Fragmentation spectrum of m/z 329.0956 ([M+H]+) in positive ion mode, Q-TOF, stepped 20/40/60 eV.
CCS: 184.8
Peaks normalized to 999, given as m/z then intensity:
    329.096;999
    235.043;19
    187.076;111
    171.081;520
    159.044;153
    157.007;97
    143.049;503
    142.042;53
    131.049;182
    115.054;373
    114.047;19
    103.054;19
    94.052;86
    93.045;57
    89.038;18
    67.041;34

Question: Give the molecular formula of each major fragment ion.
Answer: 171.081 C12H11O+, 157.007 C5H5N2O2S+, 143.049 C10H7O+, 142.042 C10H6O+, 115.054 C9H7+, 94.052 C5H6N2+, 93.045 C5H5N2+
Question: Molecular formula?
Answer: C17H16N2O3S
Question: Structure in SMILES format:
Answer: CCOc1ccc2cc(S(=O)(=O)Nc3ccncc3)ccc2c1
